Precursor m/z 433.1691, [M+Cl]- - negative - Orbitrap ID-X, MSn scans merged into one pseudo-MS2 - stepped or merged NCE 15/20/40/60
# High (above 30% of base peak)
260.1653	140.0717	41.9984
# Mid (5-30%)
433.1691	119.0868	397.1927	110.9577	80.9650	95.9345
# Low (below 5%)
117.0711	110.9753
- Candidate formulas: C20H32Cl2N4 (-1.8 ppm), C23H27FN2O3 (-2.2 ppm), C16H32FN2O6P (+3.8 ppm), C16H33ClFN4O2P (-4.2 ppm); 43 CHNOPSFCl formulas within 5 ppm
- Formula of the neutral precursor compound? C23H27FN2O3
- Major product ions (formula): 397.1927 C23H26FN2O3-; 260.1653 C16H22NO2-; 140.0717 C7H10NO2-; 119.0868 C9H11-; 41.9984 CNO-
- Which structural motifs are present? amide; carbamate; benzene ring; aryl fluoride
- Give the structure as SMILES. CCC(C(=O)NC1CCCC(OC(=O)Nc2ccc(F)cc2)C1)c1ccccc1
